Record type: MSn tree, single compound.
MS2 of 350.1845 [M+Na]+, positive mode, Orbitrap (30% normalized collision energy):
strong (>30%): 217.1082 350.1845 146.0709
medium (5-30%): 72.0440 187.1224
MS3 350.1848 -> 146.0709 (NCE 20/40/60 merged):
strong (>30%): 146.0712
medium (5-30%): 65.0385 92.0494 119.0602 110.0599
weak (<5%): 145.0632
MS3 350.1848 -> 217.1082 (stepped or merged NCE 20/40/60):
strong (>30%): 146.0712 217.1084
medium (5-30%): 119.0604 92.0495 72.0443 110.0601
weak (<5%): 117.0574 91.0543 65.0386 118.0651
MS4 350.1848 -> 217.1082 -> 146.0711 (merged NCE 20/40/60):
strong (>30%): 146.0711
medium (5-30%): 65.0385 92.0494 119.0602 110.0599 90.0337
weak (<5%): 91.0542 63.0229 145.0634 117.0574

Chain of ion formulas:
C19H25N3NaO2+ -(C11H17NaO2)-> C8H8N3+
Formula	C19H25N3O2
Smiles	COCc1c(C(=O)N2CC(C)CC(C)C2)cnn1-c1ccccc1
